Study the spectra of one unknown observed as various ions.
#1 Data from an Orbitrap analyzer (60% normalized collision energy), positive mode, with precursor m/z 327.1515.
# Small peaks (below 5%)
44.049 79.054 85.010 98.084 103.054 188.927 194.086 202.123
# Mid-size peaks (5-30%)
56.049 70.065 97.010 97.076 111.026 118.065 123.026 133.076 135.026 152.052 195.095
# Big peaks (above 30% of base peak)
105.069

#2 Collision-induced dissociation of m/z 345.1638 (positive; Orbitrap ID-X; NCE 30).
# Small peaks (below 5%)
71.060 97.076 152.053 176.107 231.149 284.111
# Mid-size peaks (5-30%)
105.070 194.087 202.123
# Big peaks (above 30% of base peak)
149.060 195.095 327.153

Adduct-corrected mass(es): 344.1548 from 327.1515 as [M+H-H2O]+, 344.1565 from 345.1638 as [M+H]+.
Formula: C19H24N2O2S
Fragments: from the [M+H]+ precursor, 327.153 C19H23N2OS+; 202.123 C13H16NO+; 195.095 C10H15N2S+; 194.087 C10H14N2S+; 105.070 C8H9+
Smiles: Cc1cccc(CC(=O)N2CCN(CC(O)c3cccs3)CC2)c1
